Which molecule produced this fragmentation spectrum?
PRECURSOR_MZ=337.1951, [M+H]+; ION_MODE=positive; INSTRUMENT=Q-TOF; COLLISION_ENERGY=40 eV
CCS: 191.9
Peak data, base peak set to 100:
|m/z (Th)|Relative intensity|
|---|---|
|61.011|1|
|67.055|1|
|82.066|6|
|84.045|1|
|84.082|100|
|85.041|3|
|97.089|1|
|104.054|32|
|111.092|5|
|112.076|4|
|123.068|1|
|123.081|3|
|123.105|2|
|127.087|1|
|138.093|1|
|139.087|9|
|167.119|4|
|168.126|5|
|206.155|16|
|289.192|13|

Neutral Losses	CH4S (methanethiol) to 289.192
Formula	C18H28N2O2S
Smiles	CSCCC(N)C(=O)N1CCC(Oc2cc(C)ccc2C)CC1
